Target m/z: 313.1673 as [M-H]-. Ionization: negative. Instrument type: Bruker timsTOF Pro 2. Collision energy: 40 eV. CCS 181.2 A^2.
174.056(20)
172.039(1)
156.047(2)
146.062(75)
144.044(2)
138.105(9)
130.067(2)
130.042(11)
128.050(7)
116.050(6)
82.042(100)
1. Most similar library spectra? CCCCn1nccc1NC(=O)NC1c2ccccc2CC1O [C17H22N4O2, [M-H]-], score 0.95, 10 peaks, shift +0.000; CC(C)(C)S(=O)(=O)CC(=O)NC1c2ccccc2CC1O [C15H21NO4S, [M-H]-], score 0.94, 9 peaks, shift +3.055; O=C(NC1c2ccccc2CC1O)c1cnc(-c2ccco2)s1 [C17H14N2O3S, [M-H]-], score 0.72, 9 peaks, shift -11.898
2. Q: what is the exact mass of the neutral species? 314.1743
3. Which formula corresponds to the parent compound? C17H22N4O2
4. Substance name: 3-(1-tert-butyl-1H-pyrazol-5-yl)-1-(2-hydroxy-2,3-dihydro-1H-inden-1-yl)urea
5. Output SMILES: c1cccc2c1C(NC(=O)Nc1ccnn1C(C)(C)C)C(O)C2
